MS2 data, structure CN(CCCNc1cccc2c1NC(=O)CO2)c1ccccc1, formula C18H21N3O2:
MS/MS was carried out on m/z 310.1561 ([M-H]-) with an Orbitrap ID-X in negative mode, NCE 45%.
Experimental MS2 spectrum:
310.1544 7 (C18H20N3O2-)
163.0501 24 (C8H7N2O2-)
162.0423 57 (C8H6N2O2-)
161.0708 5 (C9H9N2O-)
161.0345 9 (C8H5N2O2-)
135.0554 9 (C7H7N2O-)
133.0397 16 (C7H5N2O-)
106.0654 100 (C7H8N-)
